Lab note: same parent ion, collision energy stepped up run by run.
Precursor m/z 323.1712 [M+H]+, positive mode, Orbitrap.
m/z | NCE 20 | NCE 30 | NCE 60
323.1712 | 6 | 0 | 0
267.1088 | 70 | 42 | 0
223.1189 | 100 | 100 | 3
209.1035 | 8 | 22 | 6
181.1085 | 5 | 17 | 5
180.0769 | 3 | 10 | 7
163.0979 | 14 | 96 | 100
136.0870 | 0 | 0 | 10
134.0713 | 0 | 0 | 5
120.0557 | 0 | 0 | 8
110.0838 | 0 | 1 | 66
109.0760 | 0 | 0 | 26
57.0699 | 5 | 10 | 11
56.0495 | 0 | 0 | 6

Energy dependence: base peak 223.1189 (C10H15N4O2+) at low CE -> 163.0979 (C8H11N4+) at high CE.
Q: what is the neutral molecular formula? C15H22N4O4. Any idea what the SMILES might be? COC(=O)c1cncc(N2CCN(C(=O)OC(C)(C)C)CC2)n1.
